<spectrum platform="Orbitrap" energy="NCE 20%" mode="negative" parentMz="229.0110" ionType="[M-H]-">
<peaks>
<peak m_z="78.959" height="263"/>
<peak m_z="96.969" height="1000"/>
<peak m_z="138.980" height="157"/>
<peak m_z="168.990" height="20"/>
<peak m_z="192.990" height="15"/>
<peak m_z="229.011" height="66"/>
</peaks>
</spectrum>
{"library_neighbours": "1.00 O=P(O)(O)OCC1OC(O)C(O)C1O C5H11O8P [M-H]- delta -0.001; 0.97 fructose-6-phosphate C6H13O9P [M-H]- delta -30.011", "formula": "C5H11O8P", "fragments": "138.980 C2H4O5P-, 96.969 H2O4P-, 78.959 O3P-", "rdbe": "1", "class": "Carbohydrates and carbohydrate conjugates", "np_class": "Carbohydrates / Saccharides / Monosaccharides", "smiles": "O=CC(O)C(O)C(O)COP(=O)(O)O", "name": "ribose-5-phosphate", "reported_from": "Escherichia coli"}
